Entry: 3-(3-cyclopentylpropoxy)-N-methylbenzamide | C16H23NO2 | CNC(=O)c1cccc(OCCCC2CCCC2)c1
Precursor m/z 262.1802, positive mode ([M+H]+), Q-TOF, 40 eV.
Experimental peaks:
<pre>
(65.0390; 3)
(67.0541; 6)
(69.0699; 43)
(77.0386; 21)
(93.0339; 50)
(95.0494; 68)
(121.0290; 100)
(134.0593; 5)
(152.0714; 29)
(231.1385; 7)
</pre>
